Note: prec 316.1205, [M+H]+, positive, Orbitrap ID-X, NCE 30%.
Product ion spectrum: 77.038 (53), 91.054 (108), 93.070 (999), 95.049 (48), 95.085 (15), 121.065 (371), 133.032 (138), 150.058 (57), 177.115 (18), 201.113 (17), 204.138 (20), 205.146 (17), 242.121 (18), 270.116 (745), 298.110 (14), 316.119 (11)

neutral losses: CH2O2 (formic acid (or H2O + CO)) to 270.116
formula: C14H21NO5S
smiles: O=C(O)C1(C(=O)NCC2CCS(=O)(=O)C2)CC2(CCC2)C1
